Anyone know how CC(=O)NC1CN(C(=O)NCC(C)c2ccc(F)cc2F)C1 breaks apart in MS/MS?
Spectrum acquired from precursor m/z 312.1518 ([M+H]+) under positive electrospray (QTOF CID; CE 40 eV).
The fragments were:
74.0606 12
98.0604 12
99.0559 13
100.0401 3
115.0874 100
127.0364 76
141.0667 55
155.0674 4
CCS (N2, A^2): 167.9
